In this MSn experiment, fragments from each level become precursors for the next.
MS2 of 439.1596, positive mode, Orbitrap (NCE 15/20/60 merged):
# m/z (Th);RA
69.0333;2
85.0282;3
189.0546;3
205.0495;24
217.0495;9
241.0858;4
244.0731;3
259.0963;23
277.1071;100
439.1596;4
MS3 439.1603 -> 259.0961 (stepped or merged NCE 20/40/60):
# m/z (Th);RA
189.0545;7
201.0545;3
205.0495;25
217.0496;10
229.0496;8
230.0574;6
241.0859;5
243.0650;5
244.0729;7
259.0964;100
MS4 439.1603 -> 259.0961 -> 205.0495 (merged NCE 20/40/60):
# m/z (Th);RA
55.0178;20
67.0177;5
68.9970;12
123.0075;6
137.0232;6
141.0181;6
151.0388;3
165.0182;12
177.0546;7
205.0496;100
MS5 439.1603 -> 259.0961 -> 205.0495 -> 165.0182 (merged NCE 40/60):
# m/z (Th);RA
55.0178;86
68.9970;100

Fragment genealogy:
C21H27O10+ -(C6H12O6)-> C15H15O4+ -(C4H6)-> C11H9O4+ -(C3H4)-> C8H5O4+
adduct	[M+H]+
formula	C21H26O10
np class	Polyketides; Chromanes; Chromones
smiles	OCC1OC(OC2Cc3c(cc4oc(C)cc(=O)c4c3O)OC2(C)C)C(O)C(O)C1O
name	sec-o-Glucosylhamaudol
